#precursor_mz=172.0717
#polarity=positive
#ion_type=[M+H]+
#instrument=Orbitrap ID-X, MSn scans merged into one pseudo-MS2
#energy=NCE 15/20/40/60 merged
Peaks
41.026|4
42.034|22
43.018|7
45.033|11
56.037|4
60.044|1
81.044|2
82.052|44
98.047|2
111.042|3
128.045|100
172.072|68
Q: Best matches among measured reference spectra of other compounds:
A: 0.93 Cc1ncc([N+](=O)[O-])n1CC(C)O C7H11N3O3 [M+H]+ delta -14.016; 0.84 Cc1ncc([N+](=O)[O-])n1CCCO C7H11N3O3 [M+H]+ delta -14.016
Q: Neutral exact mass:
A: 171.0644
Q: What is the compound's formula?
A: C6H9N3O3
Q: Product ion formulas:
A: 128.045 C4H6N3O2+, 82.052 C4H6N2+, 45.033 C2H5O+, 43.018 C2H3O+
Q: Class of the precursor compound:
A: Azoles / Imidazoles
Q: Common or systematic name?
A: metronidazole
Q: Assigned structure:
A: Cc1ncc([N+](=O)[O-])n1CCO
